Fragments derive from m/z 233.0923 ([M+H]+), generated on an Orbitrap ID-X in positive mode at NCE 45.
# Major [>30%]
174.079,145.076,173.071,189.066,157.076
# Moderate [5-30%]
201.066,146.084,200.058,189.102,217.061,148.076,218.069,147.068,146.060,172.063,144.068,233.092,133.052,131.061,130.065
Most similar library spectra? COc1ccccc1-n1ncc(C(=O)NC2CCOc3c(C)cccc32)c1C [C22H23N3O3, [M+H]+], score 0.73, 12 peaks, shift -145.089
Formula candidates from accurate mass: C12H12N2O3 (+1.0 ppm), C7H15F3N2OS (-3.0 ppm), C9H16ClF3O (+3.6 ppm), C8H16F3O2P (+4.4 ppm), C7H13ClN6O (+4.7 ppm); 7 CHNOPSFCl formulas within 5 ppm
From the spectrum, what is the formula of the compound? C12H12N2O3
Precursor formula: C12H13N2O3+
Can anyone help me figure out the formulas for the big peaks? 201.066 C11H9N2O2+; 200.058 C11H8N2O2+; 189.066 C10H9N2O2+; 174.079 C10H10N2O+; 173.071 C10H9N2O+; 157.076 C10H9N2+; 146.084 C9H10N2+; 145.076 C9H9N2+
Which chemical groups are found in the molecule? carboxylic acid; methoxy; benzene ring; pyrazole
Library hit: 1-(2-methoxyphenyl)-5-methyl-1H-pyrazole-4-carboxylic acid
Structure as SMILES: COc1ccccc1-n1ncc(C(=O)O)c1C
